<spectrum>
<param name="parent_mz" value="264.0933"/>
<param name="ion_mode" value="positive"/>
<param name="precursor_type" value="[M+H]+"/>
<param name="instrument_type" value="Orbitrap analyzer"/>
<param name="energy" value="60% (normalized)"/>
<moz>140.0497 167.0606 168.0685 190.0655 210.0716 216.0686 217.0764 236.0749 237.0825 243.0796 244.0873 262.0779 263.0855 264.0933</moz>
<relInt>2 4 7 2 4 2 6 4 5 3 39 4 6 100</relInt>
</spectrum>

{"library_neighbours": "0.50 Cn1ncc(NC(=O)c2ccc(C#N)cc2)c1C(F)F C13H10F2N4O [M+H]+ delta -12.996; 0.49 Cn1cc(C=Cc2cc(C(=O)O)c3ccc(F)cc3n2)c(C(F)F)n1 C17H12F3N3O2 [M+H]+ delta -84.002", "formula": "C16H10FN3", "class": "Pyridoindoles", "smiles": "Fc1ccc(-c2ccc3c(c2)[nH]c2ccncc23)cn1"}
